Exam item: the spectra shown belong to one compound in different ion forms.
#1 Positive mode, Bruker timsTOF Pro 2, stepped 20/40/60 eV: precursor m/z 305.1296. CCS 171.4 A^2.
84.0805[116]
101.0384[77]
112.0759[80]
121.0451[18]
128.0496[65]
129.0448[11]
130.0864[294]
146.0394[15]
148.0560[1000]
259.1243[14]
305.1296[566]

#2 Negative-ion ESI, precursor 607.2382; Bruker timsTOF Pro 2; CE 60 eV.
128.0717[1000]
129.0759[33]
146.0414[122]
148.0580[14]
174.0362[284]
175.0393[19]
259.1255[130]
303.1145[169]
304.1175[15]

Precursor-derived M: 304.1223 from 305.1296 as [M+H]+; 304.1227 from 607.2382 as [2M-H]-.
1. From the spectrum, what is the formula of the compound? C16H17FN2O3
2. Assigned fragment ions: from the [2M-H]- precursor, 303.1145 C16H16FN2O3-; 259.1255 C15H16FN2O-; 174.0362 C10H5FNO-; 146.0414 C9H5FN-; 128.0717 C6H10NO2-
3. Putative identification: 1-[2-(6-fluoro-1H-indol-3-yl)acetyl]-3-methylpyrrolidine-3-carboxylic acid
4. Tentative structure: N1(C(=O)Cc2c[nH]c3cc(F)ccc23)CCC(C)(C(=O)O)C1
